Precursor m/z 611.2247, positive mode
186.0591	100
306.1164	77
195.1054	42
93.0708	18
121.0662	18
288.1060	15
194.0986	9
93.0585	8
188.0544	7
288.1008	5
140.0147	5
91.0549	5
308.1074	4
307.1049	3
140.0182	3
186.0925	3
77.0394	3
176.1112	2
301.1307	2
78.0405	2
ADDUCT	[2M+H]+
FORMULA	C16H19NO3S
FRAGMENTS	306.1164 C16H20NO3S+; 288.1060 C16H18NO2S+; 186.0591 C8H12NO2S+; 121.0662 C8H9O+; 93.0708 C7H9+
DIAGNOSTIC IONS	91.0549 = benzyl/tropylium, 77.0394 = phenyl
SMILES	C(Nc1ccc(S(=O)(=O)CC)cc1)c1ccccc1CO
INSTRUMENT	Bruker timsTOF Pro 2
COLLISION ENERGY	stepped 20/40/60 eV
CCS	237.1
